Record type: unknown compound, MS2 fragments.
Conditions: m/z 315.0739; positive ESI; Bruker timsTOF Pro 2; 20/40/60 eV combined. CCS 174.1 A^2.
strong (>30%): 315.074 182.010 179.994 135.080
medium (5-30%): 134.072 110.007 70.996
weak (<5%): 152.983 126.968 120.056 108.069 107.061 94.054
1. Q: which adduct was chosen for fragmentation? [M+H]+
2. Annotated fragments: 182.010 C8H8NS2+, 179.994 C8H6NS2+, 135.080 C7H9N3+, 134.072 C7H8N3+, 120.056 C6H6N3+, 110.007 C5H4NS+, 107.061 C6H7N2+
3. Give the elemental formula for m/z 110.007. C5H4NS+
4. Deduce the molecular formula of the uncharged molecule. C15H14N4S2
5. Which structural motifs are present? tertiary amine, thiophene, thiazole, pyrimidine
6. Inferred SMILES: c1ncc2c(n1)CN(Cc1csc(-c3ccsc3)n1)CC2
